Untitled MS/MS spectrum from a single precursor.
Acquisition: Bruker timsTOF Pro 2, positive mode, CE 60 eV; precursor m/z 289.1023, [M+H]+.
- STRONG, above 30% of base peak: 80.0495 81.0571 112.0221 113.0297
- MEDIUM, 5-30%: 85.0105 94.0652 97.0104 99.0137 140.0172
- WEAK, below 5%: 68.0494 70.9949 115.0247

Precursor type [M+H]+; M(neutral) = 289.1023 - 1.0073 = 288.0950 Da.
44 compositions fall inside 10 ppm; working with C12H17FN2O3S (+2.2 ppm; RDBE 5).
Given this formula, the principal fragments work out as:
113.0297 C5H7NS+, loss of C7H11FNO3
112.0221 C5H6NS+, loss of C7H12FNO3
97.0104 C5H5S+, loss of C7H13FN2O3
68.0494 C4H6N+, loss of C8H12FNO3S
Substructures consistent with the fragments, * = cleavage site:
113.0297 *Nc1cc(C)c(*)s1
112.0221 *Nc1cc(C)c(*)s1
97.0104 *c1cc(C)c(*)s1
Match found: C12H17FN2O3S / CCOC(=O)c1sc(NC(=O)NCCCF)cc1C
